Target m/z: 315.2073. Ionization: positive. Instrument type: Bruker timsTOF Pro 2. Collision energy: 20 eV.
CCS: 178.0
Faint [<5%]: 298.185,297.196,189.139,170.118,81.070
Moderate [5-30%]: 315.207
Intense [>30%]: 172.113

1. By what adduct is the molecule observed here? [M+H]+
2. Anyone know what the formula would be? C19H26N2O2
3. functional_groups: amide, alcohol, benzene ring, indole
4. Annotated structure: Cc1ccc2c(CCNC(=O)C3CCC(O)CC3)cn(C)c2c1
